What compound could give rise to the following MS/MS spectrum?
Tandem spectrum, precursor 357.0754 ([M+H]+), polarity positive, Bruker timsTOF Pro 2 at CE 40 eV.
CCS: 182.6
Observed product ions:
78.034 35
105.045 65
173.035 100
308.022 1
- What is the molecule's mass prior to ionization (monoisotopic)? 356.0676
- State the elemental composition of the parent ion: C17H14ClN4O3+
- Which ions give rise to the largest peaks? 173.035 C9H5N2O2+
- Assign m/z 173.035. C9H5N2O2+
- what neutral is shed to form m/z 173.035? C8H9ClN2O
- what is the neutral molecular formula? C17H13ClN4O3
- Rings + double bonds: 13
- What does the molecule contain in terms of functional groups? amide; benzene ring; pyridine; pyrimidine; aryl chloride
- Structure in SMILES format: CNC(=O)c1cc(NC(=O)c2cnc3ccccn3c2=O)ccc1Cl
